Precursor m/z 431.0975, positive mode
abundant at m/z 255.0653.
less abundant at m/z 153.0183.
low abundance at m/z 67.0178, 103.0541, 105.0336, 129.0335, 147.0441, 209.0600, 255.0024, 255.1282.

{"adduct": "[M+H]+", "candidate_formulas": "C21H18O10 (+0.5 ppm), C13H19ClF3N6O3P (+1.2 ppm), C20H19ClF4N2S (+2.0 ppm), C13H16FN8O6P (-2.8 ppm), C22H20ClFN2O2S (-3.7 ppm); 162 CHNOPSFCl formulas within 5 ppm", "formula": "C21H18O10", "fragments": "255.0653 C15H11O4+; 153.0183 C7H5O4+", "groups": "carboxylic acid; phenol; alcohol; glycoside; benzene ring", "name": "Chrysin 7-glucuronide", "smiles": "O=C(O)C1OC(Oc2cc(O)c3c(=O)cc(-c4ccccc4)oc3c2)C(O)C(O)C1O", "instrument": "Orbitrap ID-X", "collision_energy": "NCE 60"}
